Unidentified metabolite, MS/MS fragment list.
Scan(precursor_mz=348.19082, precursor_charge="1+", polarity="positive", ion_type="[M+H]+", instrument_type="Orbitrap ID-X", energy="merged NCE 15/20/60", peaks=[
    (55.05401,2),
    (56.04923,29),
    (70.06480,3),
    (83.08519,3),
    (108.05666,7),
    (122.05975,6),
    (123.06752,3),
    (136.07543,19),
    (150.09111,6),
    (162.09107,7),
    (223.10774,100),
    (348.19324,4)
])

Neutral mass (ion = [M+H]+): 348.19082 - 1.0073 = 347.1835 Da.
Candidates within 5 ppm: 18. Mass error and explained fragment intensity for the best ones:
C12H26N7O3P +0.2 ppm, 100%
C11H22FN9O3 +1.7 ppm, 100%
C18H25N3O4 -2.8 ppm, 100%
C11H25N9O2S -4.7 ppm, 100%
Tie-break: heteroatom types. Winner C18H25N3O4 (-2.8 ppm, RDBE 8); runner-up C12H26N7O3P needs more element kinds.
Fragment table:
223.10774 C11H15N2O3+, loss of C7H11NO
162.09107 C10H12NO+, loss of C8H14N2O3
150.09111 C9H12NO+, loss of C9H14N2O3
136.07543 C8H10NO+, loss of C10H16N2O3
122.05975 C7H8NO+, loss of C11H18N2O3
56.04923 C3H6N+, loss of C15H20N2O4
Substructures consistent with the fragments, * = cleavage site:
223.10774 *NCC1CN(c2ccc(OC)cc2)C(=O)O1
136.07543 *CN(*)c1ccc(OC)cc1
122.05975 *N(*)c1ccc(OC)cc1
This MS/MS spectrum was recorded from COc1ccc(N2CC(CNC(=O)NC3CCCCC3)OC2=O)cc1, which has the formula C18H25N3O4.
